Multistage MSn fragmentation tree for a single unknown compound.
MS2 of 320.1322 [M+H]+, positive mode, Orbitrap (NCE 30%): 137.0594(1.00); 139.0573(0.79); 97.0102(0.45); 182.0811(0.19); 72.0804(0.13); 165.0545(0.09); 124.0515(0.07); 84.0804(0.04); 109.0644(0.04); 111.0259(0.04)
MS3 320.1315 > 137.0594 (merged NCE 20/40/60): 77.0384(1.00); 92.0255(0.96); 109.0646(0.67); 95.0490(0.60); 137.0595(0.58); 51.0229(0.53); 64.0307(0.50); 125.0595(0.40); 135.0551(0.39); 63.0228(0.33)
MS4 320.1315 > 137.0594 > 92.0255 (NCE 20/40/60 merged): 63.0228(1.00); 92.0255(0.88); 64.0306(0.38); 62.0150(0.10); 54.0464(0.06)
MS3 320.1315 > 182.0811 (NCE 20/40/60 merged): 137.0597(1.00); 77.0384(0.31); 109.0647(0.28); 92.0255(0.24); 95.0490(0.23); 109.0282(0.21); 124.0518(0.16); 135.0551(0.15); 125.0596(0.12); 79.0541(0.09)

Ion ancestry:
C17H22NO3S+ -(C9H13NOS)-> C8H9O2+ -(C2H5O)-> C6H4O+
C17H22NO3S+ -(C8H10S)-> C9H12NO3+
Q: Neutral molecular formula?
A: C17H21NO3S
Q: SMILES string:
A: O(C)c1ccc(OCC(=O)NCC(C)(C)c2ccsc2)cc1
Q: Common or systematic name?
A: 2-(4-methoxyphenoxy)-N-[2-methyl-2-(thiophen-3-yl)propyl]acetamide
